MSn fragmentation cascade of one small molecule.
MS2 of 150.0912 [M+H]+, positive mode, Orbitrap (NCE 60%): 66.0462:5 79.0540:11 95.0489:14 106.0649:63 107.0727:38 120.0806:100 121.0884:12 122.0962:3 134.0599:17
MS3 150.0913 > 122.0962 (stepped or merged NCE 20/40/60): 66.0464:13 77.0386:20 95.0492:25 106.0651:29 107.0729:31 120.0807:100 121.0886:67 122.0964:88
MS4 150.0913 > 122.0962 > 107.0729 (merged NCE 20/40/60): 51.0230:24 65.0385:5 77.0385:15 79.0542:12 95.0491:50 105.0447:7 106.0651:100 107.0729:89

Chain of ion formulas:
C9H12NO+ -(CO)-> C8H12N+ -(CH3)-> C7H9N+
formula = C9H11NO
class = Benzenoids > Benzene and substituted derivatives > Benzoyl derivatives
name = 4-(DIMETHYLAMINO)BENZALDEHYDE
smiles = CN(C)c1ccc(C=O)cc1
